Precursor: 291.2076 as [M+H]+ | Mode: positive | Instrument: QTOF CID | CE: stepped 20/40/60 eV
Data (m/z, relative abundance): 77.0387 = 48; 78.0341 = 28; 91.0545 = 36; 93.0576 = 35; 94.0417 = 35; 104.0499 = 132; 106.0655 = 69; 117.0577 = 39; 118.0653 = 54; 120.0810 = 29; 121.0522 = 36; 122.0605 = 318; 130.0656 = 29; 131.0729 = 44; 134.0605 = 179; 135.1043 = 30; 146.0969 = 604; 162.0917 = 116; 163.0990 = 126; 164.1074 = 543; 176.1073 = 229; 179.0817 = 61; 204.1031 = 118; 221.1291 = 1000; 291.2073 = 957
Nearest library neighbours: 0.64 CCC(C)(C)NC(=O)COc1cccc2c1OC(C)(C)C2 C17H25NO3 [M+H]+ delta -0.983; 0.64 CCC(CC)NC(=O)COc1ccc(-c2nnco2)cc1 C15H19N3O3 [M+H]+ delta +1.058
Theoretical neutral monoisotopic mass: 290.1994
Suggest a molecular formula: C17H26N2O2
Determine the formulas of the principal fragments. 221.1291 C12H17N2O2+, 164.1074 C10H14NO+, 146.0969 C10H12N+
In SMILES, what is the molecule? CCC(C)(C)NC(=O)COc1cccc(N2CCCC2)c1
Annotated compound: N-(2-methylbutan-2-yl)-2-[3-(pyrrolidin-1-yl)phenoxy]acetamide
